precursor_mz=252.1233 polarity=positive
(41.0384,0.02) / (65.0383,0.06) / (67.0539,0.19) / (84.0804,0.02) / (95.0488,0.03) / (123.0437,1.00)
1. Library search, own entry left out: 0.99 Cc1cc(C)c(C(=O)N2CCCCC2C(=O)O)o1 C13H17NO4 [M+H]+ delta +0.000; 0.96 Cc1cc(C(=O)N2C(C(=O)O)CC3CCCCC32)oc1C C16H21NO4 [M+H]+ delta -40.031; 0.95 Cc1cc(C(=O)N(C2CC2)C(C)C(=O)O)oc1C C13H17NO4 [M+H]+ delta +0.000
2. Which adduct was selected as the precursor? [M+H]+
3. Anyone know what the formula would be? C13H17NO4
4. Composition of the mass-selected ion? C13H18NO4+
5. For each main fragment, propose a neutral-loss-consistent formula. 123.0437 C7H7O2+, 67.0539 C5H7+, 65.0383 C5H5+
6. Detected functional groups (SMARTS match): carboxylic acid; amide; pyrrolidine; furan
7. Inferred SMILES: N1(C(=O)c2oc(C)cc2C)CCC(C)(C(=O)O)C1
8. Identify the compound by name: 1-(3,5-dimethylfuran-2-carbonyl)-3-methylpyrrolidine-3-carboxylic acid
9. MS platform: Orbitrap ID-X
10. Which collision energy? NCE 60%
